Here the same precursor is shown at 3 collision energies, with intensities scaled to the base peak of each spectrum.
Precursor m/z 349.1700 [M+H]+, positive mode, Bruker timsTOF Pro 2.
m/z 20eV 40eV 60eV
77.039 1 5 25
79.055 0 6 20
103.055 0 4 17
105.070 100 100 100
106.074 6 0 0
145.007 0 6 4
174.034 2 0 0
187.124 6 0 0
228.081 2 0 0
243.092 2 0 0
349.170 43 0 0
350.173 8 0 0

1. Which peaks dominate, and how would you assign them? 105.070 C8H9+, 103.055 C8H7+, 79.055 C6H7+, 77.039 C6H5+
2. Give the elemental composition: C17H24N4O2S
3. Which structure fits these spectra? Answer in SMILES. Cc1ccccc1CNC1CCN(S(=O)(=O)c2cnn(C)c2)CC1
4. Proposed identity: 1-[(1-methyl-1H-pyrazol-4-yl)sulfonyl]-N-[(2-methylphenyl)methyl]piperidin-4-amine
